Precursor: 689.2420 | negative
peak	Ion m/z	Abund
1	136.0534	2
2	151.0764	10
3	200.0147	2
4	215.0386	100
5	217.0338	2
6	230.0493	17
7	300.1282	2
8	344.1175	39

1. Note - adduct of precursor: [2M-H]-
2. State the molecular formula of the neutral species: C15H23NO6S
3. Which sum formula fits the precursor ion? C30H45N2O12S2-
4. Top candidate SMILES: COc1cc(C)c(S(=O)(=O)NC(C(=O)O)C(C)(C)C)cc1OC
5. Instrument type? Bruker timsTOF Pro 2
6. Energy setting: 60 eV
7. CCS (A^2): 242.9
